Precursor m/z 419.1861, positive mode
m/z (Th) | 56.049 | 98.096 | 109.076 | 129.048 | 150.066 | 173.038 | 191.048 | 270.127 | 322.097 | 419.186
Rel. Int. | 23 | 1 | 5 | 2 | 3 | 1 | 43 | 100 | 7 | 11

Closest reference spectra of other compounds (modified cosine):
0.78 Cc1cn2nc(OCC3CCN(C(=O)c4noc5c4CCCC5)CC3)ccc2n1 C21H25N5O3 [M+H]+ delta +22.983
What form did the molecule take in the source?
[M+H]+
What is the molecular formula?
C19H26N6O3S
Putative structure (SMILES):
CCn1cc(S(=O)(=O)N2CCC(COc3ccc4nc(C)cn4n3)CC2)nc1C
MS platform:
Orbitrap ID-X
Energy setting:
NCE 15/20/60 merged
